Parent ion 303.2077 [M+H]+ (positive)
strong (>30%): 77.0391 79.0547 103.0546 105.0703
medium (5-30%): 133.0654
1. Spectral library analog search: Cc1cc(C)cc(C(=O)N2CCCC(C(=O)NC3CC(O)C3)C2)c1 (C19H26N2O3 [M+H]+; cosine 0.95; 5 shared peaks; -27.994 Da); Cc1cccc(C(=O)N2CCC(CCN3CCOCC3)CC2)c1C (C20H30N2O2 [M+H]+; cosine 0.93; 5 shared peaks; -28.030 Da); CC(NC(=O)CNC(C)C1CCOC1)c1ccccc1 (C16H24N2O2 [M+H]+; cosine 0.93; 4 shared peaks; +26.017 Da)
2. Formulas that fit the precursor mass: C18H26N2O2 (+3.3 ppm), C13H27ClN6 (+6.1 ppm), C15H27F5 (-9.5 ppm); 12 CHNOPSFCl formulas within 10 ppm
3. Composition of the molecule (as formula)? C18H26N2O2
4. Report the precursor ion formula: C18H27N2O2+
5. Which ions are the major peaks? 133.0654 C9H9O+; 105.0703 C8H9+; 103.0546 C8H7+; 79.0547 C6H7+; 77.0391 C6H5+
6. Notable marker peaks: 77.0391 = phenyl
7. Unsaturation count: 7
8. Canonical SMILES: Cc1ccc(C(=O)N2CCN(C3CCOCC3)CC2)c(C)c1
9. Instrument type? Bruker timsTOF Pro 2
10. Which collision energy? 60 eV
11. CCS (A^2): 180.5
